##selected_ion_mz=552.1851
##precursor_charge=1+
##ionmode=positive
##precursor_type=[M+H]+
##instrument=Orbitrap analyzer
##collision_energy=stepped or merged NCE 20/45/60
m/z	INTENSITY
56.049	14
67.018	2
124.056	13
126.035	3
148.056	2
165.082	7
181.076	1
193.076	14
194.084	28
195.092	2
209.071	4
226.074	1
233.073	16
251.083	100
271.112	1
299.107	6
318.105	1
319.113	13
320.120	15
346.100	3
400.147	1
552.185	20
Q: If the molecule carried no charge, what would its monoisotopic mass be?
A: 551.1769
Q: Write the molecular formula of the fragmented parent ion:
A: C31H24F2N5O3+
Q: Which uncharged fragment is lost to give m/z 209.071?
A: C18H15F2N3O2
Q: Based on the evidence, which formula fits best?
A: C31H23F2N5O3
Q: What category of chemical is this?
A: Benzene and substituted derivatives / Anilides
Q: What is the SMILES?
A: Fc1ccc(-n2c(=O)c(C(=O)Nc3ccc(Oc4ccnc5[nH]cc(-c6ccccc6)c45)c(F)c3)c(C)n2C)cc1
